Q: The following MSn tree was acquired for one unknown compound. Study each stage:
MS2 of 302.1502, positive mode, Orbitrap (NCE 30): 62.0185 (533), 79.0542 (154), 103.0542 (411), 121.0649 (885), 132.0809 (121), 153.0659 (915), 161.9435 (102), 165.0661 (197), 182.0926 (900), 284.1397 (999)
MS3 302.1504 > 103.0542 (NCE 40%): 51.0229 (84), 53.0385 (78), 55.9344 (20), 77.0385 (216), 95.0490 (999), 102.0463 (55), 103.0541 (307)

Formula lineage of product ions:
C16H20N3O3+ -(C8H13N3O3)-> C8H7+
ADDUCT: [M+H]+
FORMULA: C16H19N3O3
SMILES: O=c1cc(C2CCN(CC(O)c3ccccc3)C2)[nH]c(=O)[nH]1
